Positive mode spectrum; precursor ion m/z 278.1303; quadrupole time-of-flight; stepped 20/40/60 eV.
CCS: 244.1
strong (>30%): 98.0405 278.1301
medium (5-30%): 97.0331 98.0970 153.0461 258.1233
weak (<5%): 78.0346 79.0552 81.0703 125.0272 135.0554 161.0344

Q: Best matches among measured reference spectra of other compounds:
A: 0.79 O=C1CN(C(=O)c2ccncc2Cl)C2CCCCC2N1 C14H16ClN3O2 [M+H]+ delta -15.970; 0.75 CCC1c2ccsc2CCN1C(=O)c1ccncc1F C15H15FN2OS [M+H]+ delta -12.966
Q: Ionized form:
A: [M+H]+
Q: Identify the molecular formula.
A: C14H16FN3O2
Q: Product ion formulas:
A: 258.1233 C14H16N3O2+, 153.0461 C7H6FN2O+, 98.0970 C6H12N+, 98.0405 C5H5FN+, 97.0331 C5H4FN+, 81.0703 C6H9+
Q: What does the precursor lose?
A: FH (hydrogen fluoride) to 258.1233
Q: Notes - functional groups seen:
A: amide; lactam; pyridine; piperazine; aryl fluoride
Q: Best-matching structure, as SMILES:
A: O=C1CN(C(=O)c2ccncc2F)C2CCCCC2N1
Q: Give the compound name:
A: 4-(3-fluoropyridine-4-carbonyl)-decahydroquinoxalin-2-one
